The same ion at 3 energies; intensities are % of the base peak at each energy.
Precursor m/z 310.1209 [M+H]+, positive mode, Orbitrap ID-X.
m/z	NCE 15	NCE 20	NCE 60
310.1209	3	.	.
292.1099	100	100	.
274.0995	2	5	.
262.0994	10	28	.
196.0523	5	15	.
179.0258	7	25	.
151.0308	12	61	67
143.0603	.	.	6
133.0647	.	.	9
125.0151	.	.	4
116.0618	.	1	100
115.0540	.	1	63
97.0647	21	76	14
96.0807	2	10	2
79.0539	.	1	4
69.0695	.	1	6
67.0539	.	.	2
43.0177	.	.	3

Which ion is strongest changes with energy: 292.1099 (C16H19ClNO2+) at the low end, 116.0618 (C9H8+) at the high end.
Interpreted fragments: 292.1099 C16H19ClNO2+; 262.0994 C15H17ClNO+; 196.0523 C10H11ClNO+; 179.0258 C10H8ClO+; 151.0308 C9H8Cl+; 116.0618 C9H8+; 115.0540 C9H7+; 97.0647 C6H9O+. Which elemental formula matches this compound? C16H20ClNO3. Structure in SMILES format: C1COCCC1(O)CNC(=O)C1(c2ccc(Cl)cc2)CC1.
